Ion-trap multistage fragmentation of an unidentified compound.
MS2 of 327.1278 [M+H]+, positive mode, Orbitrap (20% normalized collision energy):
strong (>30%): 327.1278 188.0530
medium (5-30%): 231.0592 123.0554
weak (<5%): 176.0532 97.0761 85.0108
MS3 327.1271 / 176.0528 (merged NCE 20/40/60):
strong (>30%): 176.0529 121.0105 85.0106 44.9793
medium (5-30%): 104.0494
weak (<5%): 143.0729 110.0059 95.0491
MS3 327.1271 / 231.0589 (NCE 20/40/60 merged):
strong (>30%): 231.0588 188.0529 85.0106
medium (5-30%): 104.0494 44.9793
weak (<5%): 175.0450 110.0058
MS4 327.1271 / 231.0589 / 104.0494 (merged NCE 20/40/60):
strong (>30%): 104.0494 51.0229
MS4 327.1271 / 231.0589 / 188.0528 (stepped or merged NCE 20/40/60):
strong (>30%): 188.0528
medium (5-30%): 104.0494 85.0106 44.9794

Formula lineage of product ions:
C17H19N4OS+, minus C7H9N3O gives C10H10NS+
C17H19N4OS+, minus C5H8N2 gives C12H11N2OS+, minus CHNO gives C11H10NS+
{"formula": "C17H18N4OS", "smiles": "Cc1cc(C(=O)NCCc2csc(-c3ccccc3)n2)n(C)n1"}
